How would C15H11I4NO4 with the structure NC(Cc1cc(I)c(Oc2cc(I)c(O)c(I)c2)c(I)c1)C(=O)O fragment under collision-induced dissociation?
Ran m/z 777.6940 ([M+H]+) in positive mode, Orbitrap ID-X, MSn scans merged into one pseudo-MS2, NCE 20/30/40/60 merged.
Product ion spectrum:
strong (>30%): 323.9638 322.9562 197.0596 223.0627 259.9567 [C8H7INO+] 731.6892 [C14H10I4NO2+] 350.9752 379.9555
